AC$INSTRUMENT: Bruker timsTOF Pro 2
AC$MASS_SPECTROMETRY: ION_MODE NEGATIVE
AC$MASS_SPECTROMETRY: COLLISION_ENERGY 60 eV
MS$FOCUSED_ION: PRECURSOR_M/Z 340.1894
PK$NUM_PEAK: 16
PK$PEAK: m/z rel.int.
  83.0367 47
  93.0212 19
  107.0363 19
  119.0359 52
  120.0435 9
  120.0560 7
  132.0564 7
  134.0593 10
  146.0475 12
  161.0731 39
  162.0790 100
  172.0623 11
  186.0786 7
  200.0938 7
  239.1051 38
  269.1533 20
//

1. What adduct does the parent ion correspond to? [M-H]-
2. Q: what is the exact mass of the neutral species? 341.1964
3. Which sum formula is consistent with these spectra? C17H23N7O
4. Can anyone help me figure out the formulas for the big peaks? 200.0938 C10H10N5-; 172.0623 C8H6N5-; 162.0790 C7H8N5-; 161.0731 C9H9N2O-; 146.0475 C6H4N5-; 134.0593 C8H8NO-; 132.0564 C7H6N3-; 120.0435 C7H6NO-
5. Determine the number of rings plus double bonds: 10
6. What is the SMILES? CCc1nnc(CC2CCC(Nc3c(C)c(C)nc4ncnn34)C2)o1
